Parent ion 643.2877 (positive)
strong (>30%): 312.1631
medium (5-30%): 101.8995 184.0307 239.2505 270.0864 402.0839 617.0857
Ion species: [2M+Na]+. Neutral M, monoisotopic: 310.1493. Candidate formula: C16H20F2N2O2. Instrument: Bruker timsTOF Pro 2. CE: 20 eV. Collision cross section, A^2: 267.9.
